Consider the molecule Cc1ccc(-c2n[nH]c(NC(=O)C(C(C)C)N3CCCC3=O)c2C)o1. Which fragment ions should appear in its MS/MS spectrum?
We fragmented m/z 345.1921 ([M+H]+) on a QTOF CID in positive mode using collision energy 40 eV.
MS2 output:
86.0608,0.10 "C4H8NO+"
98.0605,0.07 "C5H8NO+"
140.1077,1.00 "C8H14NO+"
299.1879,0.03 "C17H23N4O+"
CCS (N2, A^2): 185.8
